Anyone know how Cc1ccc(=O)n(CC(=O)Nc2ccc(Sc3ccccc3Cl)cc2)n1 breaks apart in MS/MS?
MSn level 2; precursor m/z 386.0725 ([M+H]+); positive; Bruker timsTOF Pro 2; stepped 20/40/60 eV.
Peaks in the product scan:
strong [> 30 %]:
123.055 [C6H7N2O+]; 151.051 [C7H7N2O2+]
medium [5–30 %]:
95.061 [C5H7N2+]; 105.045 [C6H5N2+]
